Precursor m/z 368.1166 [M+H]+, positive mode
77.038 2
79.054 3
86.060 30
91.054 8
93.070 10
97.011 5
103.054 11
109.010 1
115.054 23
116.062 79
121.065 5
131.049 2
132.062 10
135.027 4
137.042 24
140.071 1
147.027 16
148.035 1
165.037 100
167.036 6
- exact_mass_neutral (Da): 367.1090
- Possible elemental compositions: C17H21NO6S (+1.0 ppm), C12H25Cl2F2N3OS (+8.1 ppm), C10H21ClF3N5O2S (+10.0 ppm); 107 CHNOPSFCl formulas within 10 ppm
- What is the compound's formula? C17H21NO6S
- What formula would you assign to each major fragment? 165.037 C9H9OS+, 116.062 C9H8+, 86.060 C4H8NO+
- double_bond_equivalents: 8
- Which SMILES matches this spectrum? O=C(O)C1CN(C(=O)CCS(=O)(=O)c2ccc3c(c2)CCC3)CCO1
- Instrument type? Bruker timsTOF Pro 2
- Which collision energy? 60 eV
- Collision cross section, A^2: 186.6
